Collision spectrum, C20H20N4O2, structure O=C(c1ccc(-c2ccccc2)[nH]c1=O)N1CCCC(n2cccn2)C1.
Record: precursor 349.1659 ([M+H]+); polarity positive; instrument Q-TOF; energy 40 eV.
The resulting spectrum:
'198.0558': 100 | '84.0808': 8
'115.0546': 5 | '152.1189': 4
'142.0657': 3
